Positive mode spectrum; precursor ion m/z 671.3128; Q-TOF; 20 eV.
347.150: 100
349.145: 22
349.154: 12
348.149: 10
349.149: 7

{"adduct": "[2M+Na]+", "formula": "C17H25ClN2O2"}
